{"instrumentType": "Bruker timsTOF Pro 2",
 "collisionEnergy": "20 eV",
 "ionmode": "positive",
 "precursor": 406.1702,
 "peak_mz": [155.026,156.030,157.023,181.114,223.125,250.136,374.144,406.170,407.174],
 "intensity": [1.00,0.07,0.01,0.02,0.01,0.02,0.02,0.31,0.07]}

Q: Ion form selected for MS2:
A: [M+H]+
Q: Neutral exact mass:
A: 405.1619
Q: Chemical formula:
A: C21H25ClFN3O2
Q: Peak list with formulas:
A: 155.026 C8H8ClO+
Q: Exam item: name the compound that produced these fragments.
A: 3-{[(3-chloro-4-methoxyphenyl)methyl]amino}-1-[4-(4-fluorophenyl)piperazin-1-yl]propan-1-one
Q: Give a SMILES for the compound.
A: COc1ccc(CNCCC(=O)N2CCN(c3ccc(F)cc3)CC2)cc1Cl
